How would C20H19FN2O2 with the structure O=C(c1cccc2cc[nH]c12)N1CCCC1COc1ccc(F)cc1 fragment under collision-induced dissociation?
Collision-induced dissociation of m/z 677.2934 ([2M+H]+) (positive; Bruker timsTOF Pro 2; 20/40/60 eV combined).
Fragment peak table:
Tall [>30%]: 144.0451, 339.1509 [C20H20FN2O2+]
Short [<5%]: 227.1183 [C14H15N2O+]
